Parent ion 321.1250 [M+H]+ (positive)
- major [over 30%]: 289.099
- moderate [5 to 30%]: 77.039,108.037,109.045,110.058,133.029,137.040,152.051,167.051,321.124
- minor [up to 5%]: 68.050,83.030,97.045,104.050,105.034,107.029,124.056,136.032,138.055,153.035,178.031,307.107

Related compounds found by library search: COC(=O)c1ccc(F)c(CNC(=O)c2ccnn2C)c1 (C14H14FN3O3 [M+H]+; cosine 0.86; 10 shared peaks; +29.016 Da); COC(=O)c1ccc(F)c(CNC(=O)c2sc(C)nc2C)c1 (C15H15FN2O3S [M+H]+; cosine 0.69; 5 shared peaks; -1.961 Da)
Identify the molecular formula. C16H17FN2O4
Fragment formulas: 289.099 C15H14FN2O3+, 167.051 C9H8FO2+, 137.040 C8H6FO+, 133.029 C8H5O2+, 109.045 C7H6F+
Total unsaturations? 9
Anyone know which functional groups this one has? ester; amide; methoxy; benzene ring; aryl fluoride
Structure, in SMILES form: COC(=O)c1ccc(F)c(CNC(=O)Cc2c(C)noc2C)c1
Instrument: Bruker timsTOF Pro 2
Collision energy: 20/40/60 eV combined
Collision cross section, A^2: 167.7
